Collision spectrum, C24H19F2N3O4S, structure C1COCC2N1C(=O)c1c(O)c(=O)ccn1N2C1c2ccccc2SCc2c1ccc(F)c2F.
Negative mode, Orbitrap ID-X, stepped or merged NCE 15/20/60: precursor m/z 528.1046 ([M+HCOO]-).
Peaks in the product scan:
strong (>30%): 177.0171 235.0590
medium (5-30%): 167.0453 179.0454 197.0560 234.0513 482.0984 [C24H18F2N3O4S-]
weak (<5%): 109.0163 [C5H3NO2-] 110.0242 [C5H4NO2-] 136.0034 150.0063 178.0376
